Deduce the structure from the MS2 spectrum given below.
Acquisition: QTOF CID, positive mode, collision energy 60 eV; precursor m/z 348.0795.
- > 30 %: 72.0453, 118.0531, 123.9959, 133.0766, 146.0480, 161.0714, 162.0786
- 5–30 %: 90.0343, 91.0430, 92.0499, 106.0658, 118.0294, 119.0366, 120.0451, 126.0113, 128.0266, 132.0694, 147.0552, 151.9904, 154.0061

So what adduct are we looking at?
[M+H]+
Neutral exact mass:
347.0707
Which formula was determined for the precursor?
C13H19ClN3O4S+
MS2 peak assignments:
161.0714 C9H9N2O+, 154.0061 C7H5ClNO+, 147.0552 C8H7N2O+, 133.0766 C8H9N2+, 72.0453 C3H6NO+
What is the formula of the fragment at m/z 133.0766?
C8H9N2+
How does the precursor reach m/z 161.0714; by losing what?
C4H10ClNO3S
Which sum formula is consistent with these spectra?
C13H18ClN3O4S
From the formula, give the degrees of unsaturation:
6
Q: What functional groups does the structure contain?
amide; methoxy; aniline nitrogen; sulfonamide; benzene ring; aryl chloride
Connectivity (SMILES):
COC1CN(S(=O)(=O)Nc2ccc(C(=O)N(C)C)c(Cl)c2)C1
